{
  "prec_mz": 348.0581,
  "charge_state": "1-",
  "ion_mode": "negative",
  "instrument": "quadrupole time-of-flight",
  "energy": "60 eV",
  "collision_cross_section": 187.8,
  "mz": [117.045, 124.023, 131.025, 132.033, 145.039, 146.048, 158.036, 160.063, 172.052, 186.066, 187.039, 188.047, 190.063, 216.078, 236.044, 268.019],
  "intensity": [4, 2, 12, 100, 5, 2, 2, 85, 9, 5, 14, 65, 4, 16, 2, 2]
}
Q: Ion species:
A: [M-H]-
Q: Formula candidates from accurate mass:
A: C16H16ClN3O2S (+0.6 ppm), C11H13F2N5O4S (-0.7 ppm), C8H12ClF4N7O2 (-6.7 ppm); 105 CHNOPSFCl formulas within 10 ppm
Q: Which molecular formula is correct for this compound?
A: C16H16ClN3O2S
Q: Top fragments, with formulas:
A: 216.078 C11H10N3O2-, 188.047 C9H6N3O2-, 187.039 C9H5N3O2-, 172.052 C9H6N3O-, 131.025 C7H3N2O-
Q: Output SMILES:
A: CCn1c(=O)[nH]c2cc(C(=O)N(C)Cc3ccc(Cl)s3)ccc21
